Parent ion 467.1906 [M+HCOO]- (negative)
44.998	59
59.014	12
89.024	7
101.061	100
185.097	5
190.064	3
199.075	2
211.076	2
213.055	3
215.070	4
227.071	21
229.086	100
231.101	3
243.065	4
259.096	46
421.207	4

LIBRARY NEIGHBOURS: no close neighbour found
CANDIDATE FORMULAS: C24H27FN4S (-3.9 ppm), C22H30O8 (-4.0 ppm), C21H31ClN4OS (+4.0 ppm); 70 CHNOPSFCl formulas within 5 ppm
FORMULA: C22H30O8
FRAGMENTS: 259.096 C15H15O4-; 229.086 C14H13O3-; 101.061 C5H9O2-; 59.014 C2H3O2-; 44.998 CHO2-
RDBE: 8
CLASS: Prenol lipids / Terpene lactones
NP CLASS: Terpenoids > Sesquiterpenoids
SMILES: C=C1C(=O)OC2C=C(CO)CCC=C(CO)C(OC(C)=O)C(OC(=O)C(C)CC)C12
INSTRUMENT: Orbitrap ID-X
COLLISION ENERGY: 20% (normalized)
